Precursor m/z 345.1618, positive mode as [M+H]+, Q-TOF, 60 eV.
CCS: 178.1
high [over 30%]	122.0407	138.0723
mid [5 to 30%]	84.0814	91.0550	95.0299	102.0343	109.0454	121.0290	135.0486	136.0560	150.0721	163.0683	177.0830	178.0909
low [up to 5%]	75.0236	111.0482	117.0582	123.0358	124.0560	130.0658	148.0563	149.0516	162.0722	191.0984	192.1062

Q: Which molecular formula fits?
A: C19H21FN2O3
Q: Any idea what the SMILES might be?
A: O=C(O)c1ccccc1OCCN1CCN(c2ccccc2F)CC1
